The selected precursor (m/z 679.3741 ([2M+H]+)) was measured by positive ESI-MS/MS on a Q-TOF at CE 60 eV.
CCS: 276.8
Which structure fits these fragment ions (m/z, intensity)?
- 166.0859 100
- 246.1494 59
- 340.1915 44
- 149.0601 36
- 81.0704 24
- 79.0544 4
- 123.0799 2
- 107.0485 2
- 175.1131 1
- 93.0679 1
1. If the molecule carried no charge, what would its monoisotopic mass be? 339.1834
2. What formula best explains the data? C21H25NO3
3. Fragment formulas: 340.1915 C21H26NO3+, 246.1494 C15H20NO2+, 166.0859 C9H12NO2+, 149.0601 C9H9O2+, 81.0704 C6H9+
4. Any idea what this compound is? N-[(1r,4r)-4-phenoxycyclohexyl]-4,5,6,7-tetrahydro-2-benzofuran-1-carboxamide
5. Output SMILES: O=C(NC1CCC(Oc2ccccc2)CC1)c1occ2c1CCCC2
